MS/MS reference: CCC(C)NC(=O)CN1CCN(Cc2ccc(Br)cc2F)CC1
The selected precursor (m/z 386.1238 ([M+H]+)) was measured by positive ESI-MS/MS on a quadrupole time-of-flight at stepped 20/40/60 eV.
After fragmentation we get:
386.1243  100 [C17H26BrFN3O+] | 186.9557  94 [C7H5BrF+]
285.0401  53 [C12H15BrFN2+] | 70.0654  16 [C4H8N+]
98.0839  12 [C5H10N2+] | 99.0916  12 [C5H11N2+]
